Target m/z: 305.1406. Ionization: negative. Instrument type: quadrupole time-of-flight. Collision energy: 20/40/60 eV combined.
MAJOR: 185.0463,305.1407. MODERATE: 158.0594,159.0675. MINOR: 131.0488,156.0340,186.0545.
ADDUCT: [M-H]-
FORMULA: C18H18N4O
SMILES: Cc1ccc(C)c(CC(=O)Nc2cccc(-c3nnc[nH]3)c2)c1
NAME: 2-(2,5-dimethylphenyl)-N-[3-(4H-1,2,4-triazol-3-yl)phenyl]acetamide
